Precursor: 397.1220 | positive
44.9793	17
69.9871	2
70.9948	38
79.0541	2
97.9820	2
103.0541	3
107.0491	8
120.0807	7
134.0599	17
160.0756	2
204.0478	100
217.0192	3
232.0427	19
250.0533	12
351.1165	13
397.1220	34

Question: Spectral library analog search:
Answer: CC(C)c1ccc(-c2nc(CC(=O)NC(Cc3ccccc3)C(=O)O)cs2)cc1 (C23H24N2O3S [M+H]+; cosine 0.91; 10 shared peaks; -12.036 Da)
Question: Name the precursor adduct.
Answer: [M+H]+
Question: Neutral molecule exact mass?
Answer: 396.1144
Question: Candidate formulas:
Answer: C29H16O2 (-0.8 ppm), C21H20N2O4S (+0.9 ppm), C10H20ClF3N6O5 (+2.9 ppm); 89 CHNOPSFCl formulas within 5 ppm
Question: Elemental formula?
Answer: C21H20N2O4S
Question: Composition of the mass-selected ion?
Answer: C21H21N2O4S+
Question: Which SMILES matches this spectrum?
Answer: COc1ccccc1-c1nc(CC(=O)NC(Cc2ccccc2)C(=O)O)cs1
Question: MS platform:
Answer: Orbitrap ID-X, MSn scans merged into one pseudo-MS2
Question: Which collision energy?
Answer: NCE 20/30/40/45/60 merged
